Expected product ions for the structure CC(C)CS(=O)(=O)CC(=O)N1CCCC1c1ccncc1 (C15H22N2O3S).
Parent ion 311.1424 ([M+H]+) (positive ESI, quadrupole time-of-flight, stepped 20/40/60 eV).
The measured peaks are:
MZ=70.0655|INT=5 [C4H8N+],MZ=80.0499|INT=3 [C5H6N+],MZ=92.0500|INT=6 [C6H6N+],MZ=93.0580|INT=100 [C6H7N+],MZ=106.0659|INT=6 [C7H8N+],MZ=120.0452|INT=3,MZ=130.0659|INT=5 [C9H8N+],MZ=132.0807|INT=11 [C9H10N+],MZ=147.0926|INT=19 [C9H11N2+],MZ=190.1106|INT=7 [C11H14N2O+],MZ=311.1431|INT=96 [C15H23N2O3S+]
